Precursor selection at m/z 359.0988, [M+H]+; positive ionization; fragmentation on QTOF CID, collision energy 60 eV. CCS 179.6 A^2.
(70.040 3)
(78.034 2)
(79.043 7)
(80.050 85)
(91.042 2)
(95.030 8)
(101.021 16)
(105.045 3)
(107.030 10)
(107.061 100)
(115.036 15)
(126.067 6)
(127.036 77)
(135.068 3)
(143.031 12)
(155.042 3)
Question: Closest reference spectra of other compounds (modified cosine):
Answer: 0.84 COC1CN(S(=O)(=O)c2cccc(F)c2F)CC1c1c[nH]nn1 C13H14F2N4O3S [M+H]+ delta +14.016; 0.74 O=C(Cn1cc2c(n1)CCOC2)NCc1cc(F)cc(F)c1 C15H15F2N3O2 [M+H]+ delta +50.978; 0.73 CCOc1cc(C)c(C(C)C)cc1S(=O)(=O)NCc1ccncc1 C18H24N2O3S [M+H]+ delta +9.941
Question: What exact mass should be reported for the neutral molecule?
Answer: 358.0911
Question: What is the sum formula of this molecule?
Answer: C14H16F2N4O3S
Question: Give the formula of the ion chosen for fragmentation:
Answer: C14H17F2N4O3S+
Question: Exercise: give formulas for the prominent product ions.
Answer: 127.036 C7H5F2+; 115.036 C6H5F2+; 95.030 C6H4F+
Question: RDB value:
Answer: 8
Question: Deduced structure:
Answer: COC1CN(S(=O)(=O)c2cc(C)c(F)cc2F)CC1c1c[nH]nn1
